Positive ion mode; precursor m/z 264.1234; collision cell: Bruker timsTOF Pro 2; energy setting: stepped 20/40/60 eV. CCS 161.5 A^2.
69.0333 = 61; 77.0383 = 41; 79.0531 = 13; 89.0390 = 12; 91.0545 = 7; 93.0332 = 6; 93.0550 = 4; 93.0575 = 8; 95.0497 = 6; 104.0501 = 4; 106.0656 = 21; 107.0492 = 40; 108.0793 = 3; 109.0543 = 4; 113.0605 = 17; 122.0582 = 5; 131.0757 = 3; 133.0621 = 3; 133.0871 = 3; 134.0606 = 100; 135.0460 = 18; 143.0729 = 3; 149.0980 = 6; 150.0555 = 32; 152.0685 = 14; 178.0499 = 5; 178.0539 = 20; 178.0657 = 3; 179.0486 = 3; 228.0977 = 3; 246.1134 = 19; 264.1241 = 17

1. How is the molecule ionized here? [M+H]+
2. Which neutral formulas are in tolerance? C14H17NO4 (+1.4 ppm), C11H18FNO5 (-3.0 ppm), C7H14F5N5 (-3.1 ppm); 14 CHNOPSFCl formulas within 10 ppm
3. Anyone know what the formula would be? C14H17NO4
4. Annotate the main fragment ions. 134.0606 C8H8NO+; 77.0383 C6H5+; 69.0333 C4H5O+
5. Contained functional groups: carboxylic acid; amide; benzene ring
6. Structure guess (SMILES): Cc1ccc(C(=O)O)cc1NC(=O)CC1CCOC1
